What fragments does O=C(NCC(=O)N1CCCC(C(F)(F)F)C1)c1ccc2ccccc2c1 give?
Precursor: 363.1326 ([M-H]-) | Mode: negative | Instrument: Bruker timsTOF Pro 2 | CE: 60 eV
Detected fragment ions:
strong (>30%): 166.0660 [C12H8N-] 127.0552 [C10H7-]
medium (5-30%): 182.0606 [C12H8NO-] 99.0210 [C3H3N2O2-]
weak (<5%): 211.0658 210.0584 210.0527 210.0485 196.0595 147.0612 147.0576 147.0552 [C8H7N2O-] 128.0488 112.0596 105.0448 94.0318 92.0523 92.0483 91.0342 74.9914
